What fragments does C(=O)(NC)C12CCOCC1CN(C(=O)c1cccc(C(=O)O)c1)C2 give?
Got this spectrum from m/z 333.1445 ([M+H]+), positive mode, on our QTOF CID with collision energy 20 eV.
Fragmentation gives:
m/z|Relative intensity|assignment
126.092|13|C7H12NO+
149.024|36|C8H5O3+
167.118|100|C9H15N2O+
274.108|27|C15H16NO4+
315.134|40|C17H19N2O4+
333.145|95|C17H21N2O5+
